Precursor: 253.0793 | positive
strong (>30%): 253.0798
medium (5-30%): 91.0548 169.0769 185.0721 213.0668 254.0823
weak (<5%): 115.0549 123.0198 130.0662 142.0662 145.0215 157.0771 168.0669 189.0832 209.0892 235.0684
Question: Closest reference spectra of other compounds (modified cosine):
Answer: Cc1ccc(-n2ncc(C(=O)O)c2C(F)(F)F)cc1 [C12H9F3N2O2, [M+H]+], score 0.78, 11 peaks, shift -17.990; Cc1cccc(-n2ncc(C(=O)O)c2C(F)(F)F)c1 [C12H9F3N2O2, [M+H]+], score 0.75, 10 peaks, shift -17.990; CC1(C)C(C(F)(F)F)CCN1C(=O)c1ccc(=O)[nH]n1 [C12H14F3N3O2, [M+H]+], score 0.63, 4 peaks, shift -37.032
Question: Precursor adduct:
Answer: [M+H]+
Question: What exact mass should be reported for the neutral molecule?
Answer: 252.0710
Question: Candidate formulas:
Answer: C12H10F2N2O2 (+3.9 ppm), C12H13FN2OS (-4.9 ppm), C9H14ClF5 (+6.4 ppm), C9H17ClN2O2S (+8.3 ppm), C9H14F2N2O2S (-9.4 ppm); 20 CHNOPSFCl formulas within 10 ppm
Question: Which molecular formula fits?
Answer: C12H10F2N2O2
Question: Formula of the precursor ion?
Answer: C12H11F2N2O2+
Question: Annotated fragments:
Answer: 213.0668 C12H9N2O2+; 209.0892 C11H11F2N2+; 123.0198 C5H3N2O2+
Question: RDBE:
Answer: 8
Question: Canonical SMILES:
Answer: Cc1ccccc1-n1ncc(C(=O)O)c1C(F)F
Question: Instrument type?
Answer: Bruker timsTOF Pro 2
Question: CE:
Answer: 20/40/60 eV combined
